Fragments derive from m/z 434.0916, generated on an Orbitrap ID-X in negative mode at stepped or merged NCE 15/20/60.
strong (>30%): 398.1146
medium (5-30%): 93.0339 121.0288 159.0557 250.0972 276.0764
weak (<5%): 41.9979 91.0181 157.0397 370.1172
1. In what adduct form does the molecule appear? [M+Cl]-
2. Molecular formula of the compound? C23H17N3O4
3. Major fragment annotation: 398.1146 C23H16N3O4-; 159.0557 C9H7N2O-; 93.0339 C6H5O-; 41.9979 CNO-
4. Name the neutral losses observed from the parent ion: ClH (hydrogen chloride) to 398.1146
5. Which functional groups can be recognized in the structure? amide; benzene ring; pyrimidine
6. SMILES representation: Cc1nc2ccccc2c(=O)n1-c1cccc(NC(=O)c2ccc3c(c2)OCO3)c1
